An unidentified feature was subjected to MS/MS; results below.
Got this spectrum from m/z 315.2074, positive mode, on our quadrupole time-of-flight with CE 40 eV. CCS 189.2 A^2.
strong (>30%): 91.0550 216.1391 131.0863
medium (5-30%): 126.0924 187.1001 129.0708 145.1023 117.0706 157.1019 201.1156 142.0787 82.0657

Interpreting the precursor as [M+H]+ gives M = 315.2074 - 1.0073, i.e. 314.2001 Da.
Even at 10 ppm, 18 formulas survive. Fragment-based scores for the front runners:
C19H26N2O2 +2.2 ppm, 100%
C14H27ClN6 +4.9 ppm, 59%
C12H23FN8O +7.1 ppm, 90%
C14H24F2N6 -9.3 ppm, 58%
Looks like C19H26N2O2 is the answer: fragments fit, +2.2 ppm, RDBE 8.
Main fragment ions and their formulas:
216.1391 C14H18NO+, loss of C5H9NO
201.1156 C13H15NO+, loss of C6H12NO
187.1001 C12H13NO+, loss of C7H14NO
145.1023 C11H13+, loss of C8H14N2O2
131.0863 C10H11+, loss of C9H16N2O2
129.0708 C10H9+, loss of C9H18N2O2
126.0924 C7H12NO+, loss of C12H15NO
117.0706 C9H9+, loss of C10H18N2O2
91.0550 C7H7+, loss of C12H20N2O2; benzyl/tropylium
Confirmed: O=C(c1ccc(CN2CCCC2)cc1)N1CCOCC1C1CC1 (C19H26N2O2).
Note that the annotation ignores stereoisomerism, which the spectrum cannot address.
